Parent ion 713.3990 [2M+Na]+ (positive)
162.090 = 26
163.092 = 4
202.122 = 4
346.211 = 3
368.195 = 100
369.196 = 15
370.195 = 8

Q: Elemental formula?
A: C19H27N3O3
Q: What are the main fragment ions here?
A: 368.195 C19H27N3NaO3+; 162.090 C10H12NO+
Q: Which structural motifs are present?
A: amide; pyridine; piperidine
Q: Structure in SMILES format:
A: CC(Oc1cccnc1)C(=O)NC1CCC(C(=O)N2CCCCC2)C1
Q: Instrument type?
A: Bruker timsTOF Pro 2
Q: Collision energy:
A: 60 eV
Q: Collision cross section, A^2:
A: 263.8
